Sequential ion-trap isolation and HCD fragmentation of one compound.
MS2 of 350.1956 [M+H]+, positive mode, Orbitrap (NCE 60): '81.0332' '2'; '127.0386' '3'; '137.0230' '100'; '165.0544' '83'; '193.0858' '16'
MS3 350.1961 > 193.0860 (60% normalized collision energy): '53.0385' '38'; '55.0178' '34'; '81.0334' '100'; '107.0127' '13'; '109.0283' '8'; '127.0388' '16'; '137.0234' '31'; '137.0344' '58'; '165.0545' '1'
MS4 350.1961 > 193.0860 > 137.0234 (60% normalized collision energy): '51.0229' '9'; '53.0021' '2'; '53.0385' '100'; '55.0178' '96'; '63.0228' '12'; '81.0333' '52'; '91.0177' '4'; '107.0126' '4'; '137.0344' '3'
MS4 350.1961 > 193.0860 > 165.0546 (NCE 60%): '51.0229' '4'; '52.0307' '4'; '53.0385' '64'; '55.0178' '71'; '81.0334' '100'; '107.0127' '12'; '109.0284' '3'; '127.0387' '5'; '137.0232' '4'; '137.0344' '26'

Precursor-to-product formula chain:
C19H28NO5+ -(C8H15NO2)-> C11H13O3+ -(C4H8)-> C7H5O3+
C19H28NO5+ -(C8H15NO2)-> C11H13O3+ -(C2H4)-> C9H9O3+
{"formula": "C19H27NO5", "smiles": "CCOc1cc(C(=O)N2CCCC(C(=O)OCC)C2)ccc1OCC", "name": "ethyl 1-(3,4-diethoxybenzoyl)-3-piperidinecarboxylate"}
